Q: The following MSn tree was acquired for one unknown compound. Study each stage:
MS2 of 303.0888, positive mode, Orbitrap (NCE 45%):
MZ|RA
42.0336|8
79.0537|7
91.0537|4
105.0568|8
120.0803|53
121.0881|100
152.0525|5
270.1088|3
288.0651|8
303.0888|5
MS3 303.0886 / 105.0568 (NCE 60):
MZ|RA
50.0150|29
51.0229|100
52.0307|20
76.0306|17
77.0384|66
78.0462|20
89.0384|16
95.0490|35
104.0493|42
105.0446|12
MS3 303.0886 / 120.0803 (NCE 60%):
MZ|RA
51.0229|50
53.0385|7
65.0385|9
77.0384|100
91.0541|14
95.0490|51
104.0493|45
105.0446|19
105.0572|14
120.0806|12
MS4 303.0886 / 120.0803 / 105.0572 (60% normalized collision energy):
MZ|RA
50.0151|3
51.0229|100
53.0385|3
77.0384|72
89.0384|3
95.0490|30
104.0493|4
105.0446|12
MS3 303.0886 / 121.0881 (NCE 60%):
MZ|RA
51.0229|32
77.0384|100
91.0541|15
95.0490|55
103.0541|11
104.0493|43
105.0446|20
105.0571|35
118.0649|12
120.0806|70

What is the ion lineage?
C12H14F3N4S+, minus C4H4F3N3S gives C8H10N+, minus CH3 gives C7H7N+
ADDUCT	[M+H]+
FORMULA	C12H13F3N4S
SMILES	CN(C)c1cccc(-n2c(C(F)(F)F)nn(C)c2=S)c1
